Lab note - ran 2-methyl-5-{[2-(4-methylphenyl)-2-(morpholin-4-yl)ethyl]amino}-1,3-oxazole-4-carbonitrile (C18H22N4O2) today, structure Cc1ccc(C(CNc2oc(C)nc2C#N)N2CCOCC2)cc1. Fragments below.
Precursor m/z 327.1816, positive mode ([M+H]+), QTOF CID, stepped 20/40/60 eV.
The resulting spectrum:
strong (>30%): 199.087 117.070 [C9H9+] 88.076 [C4H10NO+] 144.081 [C10H10N+] 171.092 [C11H11N2+]
medium (5-30%): 129.070 [C10H9+] 156.080 [C11H10N+] 79.029 [C4H3N2+] 107.024 [C5H3N2O+] 240.114 [C14H14N3O+] 115.055 [C9H7+] 327.182 [C18H23N4O2+] 128.062 [C10H8+] 154.065 [C11H8N+] 105.070 [C8H9+] 91.054 [C7H7+]
CCS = 179.3
